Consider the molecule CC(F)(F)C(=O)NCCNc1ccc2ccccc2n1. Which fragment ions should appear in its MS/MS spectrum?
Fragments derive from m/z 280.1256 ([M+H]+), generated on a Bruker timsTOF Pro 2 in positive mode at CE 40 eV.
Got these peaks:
65.019 8
73.008 5
88.056 3
101.039 2
116.051 7
128.050 70
130.065 4
136.057 74
144.081 8
145.077 100
157.076 18
169.077 6
171.092 96
222.102 3
242.109 14
262.115 13
Ion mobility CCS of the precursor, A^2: 160.0
